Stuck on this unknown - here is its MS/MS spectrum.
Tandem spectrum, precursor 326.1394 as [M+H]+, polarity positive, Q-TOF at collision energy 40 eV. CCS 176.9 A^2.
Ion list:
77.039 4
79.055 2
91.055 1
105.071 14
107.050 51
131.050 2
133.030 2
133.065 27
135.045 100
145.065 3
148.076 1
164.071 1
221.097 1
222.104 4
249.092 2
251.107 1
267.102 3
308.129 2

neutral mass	325.1314
fragments	135.045 C8H7O2+, 133.065 C9H9O+, 107.050 C7H7O+, 105.071 C8H9+, 77.039 C6H5+
formula	C19H19NO4
smiles	CN(Cc1ccc(C(=O)O)cc1)C(=O)C1CCOc2ccccc21
